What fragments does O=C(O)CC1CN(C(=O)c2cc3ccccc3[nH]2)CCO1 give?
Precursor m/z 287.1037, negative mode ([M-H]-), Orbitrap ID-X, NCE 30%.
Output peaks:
59.0134 → 101
116.0502 → 547
142.0659 → 37
160.0399 → 999
183.0924 → 37
185.0712 → 38
199.0873 → 114
225.1028 → 141
227.0824 → 72
243.1135 → 63
287.1025 → 25
